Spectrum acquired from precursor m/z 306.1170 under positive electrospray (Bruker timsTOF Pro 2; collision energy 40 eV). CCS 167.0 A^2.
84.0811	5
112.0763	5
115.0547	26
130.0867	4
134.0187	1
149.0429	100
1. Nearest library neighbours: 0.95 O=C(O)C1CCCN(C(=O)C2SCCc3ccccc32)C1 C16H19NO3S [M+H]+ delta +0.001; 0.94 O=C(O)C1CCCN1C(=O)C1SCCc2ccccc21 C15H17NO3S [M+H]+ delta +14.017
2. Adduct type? [M+H]+
3. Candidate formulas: C16H19NO3S (+3.8 ppm), C14H16FN5S (-4.3 ppm), C13H23NO3S2 (-7.3 ppm), C9H16FN7O2S (+8.9 ppm); 37 CHNOPSFCl formulas within 10 ppm
4. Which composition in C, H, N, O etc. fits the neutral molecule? C16H19NO3S
5. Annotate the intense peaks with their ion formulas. 149.0429 C9H9S+; 115.0547 C9H7+; 84.0811 C5H10N+
6. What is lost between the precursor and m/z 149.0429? C7H11NO3
7. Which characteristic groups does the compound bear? carboxylic acid; amide; thioether; benzene ring; pyrrolidine
8. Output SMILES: CC1(C(=O)O)CCN(C(=O)C2SCCc3ccccc32)C1
